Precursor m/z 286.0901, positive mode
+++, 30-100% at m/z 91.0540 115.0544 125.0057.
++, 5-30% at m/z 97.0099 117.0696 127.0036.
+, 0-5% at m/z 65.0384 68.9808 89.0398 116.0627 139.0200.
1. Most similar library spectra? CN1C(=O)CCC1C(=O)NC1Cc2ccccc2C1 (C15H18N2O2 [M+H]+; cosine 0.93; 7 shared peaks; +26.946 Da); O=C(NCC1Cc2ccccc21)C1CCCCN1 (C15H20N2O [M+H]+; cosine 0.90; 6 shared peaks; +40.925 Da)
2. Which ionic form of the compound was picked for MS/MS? [M+H-H2O]+
3. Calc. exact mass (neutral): 303.0929
4. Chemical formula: C16H17NO3S
5. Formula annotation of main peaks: 125.0057 C6H5OS+, 117.0696 C9H9+, 115.0544 C9H7+, 97.0099 C5H5S+, 91.0540 C7H7+
6. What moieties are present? carboxylic acid; amide; benzene ring; thiophene
7. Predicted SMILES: Cc1ccc(C(=O)NCC(Cc2ccccc2)C(=O)O)s1
8. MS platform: Bruker timsTOF Pro 2
9. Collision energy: 60 eV
10. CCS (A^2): 161.2
